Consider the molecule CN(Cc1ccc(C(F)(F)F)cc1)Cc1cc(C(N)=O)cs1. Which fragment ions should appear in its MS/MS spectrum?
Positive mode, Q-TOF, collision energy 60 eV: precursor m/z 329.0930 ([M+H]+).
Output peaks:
113.0059,1.00
85.0108,0.36
140.0169,0.22
97.0110,0.15
94.9949,0.12
112.0221,0.06
115.0016,0.06
122.9899,0.05
68.9796,0.04
78.0342,0.03
87.0060,0.02
